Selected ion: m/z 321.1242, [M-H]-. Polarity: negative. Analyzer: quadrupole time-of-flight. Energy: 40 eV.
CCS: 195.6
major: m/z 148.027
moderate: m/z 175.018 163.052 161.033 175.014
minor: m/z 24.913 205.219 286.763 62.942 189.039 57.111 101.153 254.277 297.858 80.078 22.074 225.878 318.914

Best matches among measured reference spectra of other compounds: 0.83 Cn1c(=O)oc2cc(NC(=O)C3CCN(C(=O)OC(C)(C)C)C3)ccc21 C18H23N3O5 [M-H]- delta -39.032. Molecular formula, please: C19H18N2O3. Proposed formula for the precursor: C19H17N2O3-. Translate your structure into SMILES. Cn1c(=O)oc2cc(NC(=O)C3CCCc4ccccc43)ccc21. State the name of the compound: N-(3-methyl-2-oxo-2,3-dihydro-1,3-benzoxazol-6-yl)-1,2,3,4-tetrahydronaphthalene-1-carboxamide.
